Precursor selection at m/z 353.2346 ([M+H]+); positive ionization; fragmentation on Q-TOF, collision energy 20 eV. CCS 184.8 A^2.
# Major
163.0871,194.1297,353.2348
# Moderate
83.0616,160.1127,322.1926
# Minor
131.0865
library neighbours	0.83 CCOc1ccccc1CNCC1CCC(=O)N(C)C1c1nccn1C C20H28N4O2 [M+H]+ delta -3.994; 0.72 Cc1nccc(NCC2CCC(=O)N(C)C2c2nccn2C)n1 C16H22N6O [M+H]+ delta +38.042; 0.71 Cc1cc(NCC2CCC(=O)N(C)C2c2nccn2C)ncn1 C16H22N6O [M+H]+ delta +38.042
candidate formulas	C21H28N4O (+2.9 ppm), C17H36O5S (-2.9 ppm), C19H38Cl2O (-7.5 ppm); 26 CHNOPSFCl formulas within 10 ppm
formula	C21H28N4O
fragments	322.1926 C20H24N3O+, 194.1297 C10H16N3O+, 163.0871 C9H11N2O+, 160.1127 C11H14N+, 83.0616 C4H7N2+
smiles	CN1C(=O)CCC(CNCc2cccc(C3CC3)c2)C1c1nccn1C
